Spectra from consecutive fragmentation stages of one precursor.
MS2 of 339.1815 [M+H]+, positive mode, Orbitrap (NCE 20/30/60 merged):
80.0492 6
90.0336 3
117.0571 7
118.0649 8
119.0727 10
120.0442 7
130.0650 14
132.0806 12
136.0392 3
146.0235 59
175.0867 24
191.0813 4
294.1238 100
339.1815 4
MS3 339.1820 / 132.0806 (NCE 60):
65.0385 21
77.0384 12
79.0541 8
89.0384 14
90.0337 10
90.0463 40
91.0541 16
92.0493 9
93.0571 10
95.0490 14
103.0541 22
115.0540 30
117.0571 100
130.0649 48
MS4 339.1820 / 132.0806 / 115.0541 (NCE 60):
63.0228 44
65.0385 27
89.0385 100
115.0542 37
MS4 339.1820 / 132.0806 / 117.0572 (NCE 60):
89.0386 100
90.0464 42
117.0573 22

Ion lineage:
C19H23N4O2+, minus C10H13N3O2 gives C9H10N+, minus H3N gives C9H7+
C19H23N4O2+, minus C10H13N3O2 gives C9H10N+, minus CH3 gives C8H7N+
Formula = C19H22N4O2
Smiles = CCNC(=O)c1ccc(NC(=O)N2CCCC2c2cccnc2)cc1
